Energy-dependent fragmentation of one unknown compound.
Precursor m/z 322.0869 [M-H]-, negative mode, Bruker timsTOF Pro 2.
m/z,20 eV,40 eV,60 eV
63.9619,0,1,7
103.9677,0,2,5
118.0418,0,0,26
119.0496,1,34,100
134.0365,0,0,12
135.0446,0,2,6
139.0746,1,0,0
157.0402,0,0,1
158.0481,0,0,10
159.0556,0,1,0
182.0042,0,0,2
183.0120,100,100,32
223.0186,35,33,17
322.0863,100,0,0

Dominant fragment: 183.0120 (C8H7O3S-) at low energy, 119.0496 (C8H7O-) at high energy.
Determine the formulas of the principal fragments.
183.0120 C8H7O3S-, 119.0496 C8H7O-
Provide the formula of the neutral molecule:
C14H17N3O4S
Any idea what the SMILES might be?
CC(C)(C)c1nc(NS(=O)(=O)c2ccc3c(c2)CCO3)no1
